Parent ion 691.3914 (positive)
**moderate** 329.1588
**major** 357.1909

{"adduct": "[2M+Na]+", "formula": "C17H26N4O3", "precursor_ion": "C34H52N8NaO6+", "fragments": "357.1909 C17H26N4NaO3+; 329.1588 C15H22N4NaO3+", "smiles": "CCOC(=O)c1ncn(C2CCN(C(=O)C3(C)CCC3)CC2)c1N", "name": "ethyl 5-amino-1-[1-(1-methylcyclobutanecarbonyl)piperidin-4-yl]-1H-imidazole-4-carboxylate", "instrument": "Bruker timsTOF Pro 2", "collision_energy": "60 eV", "ccs": "272.0"}
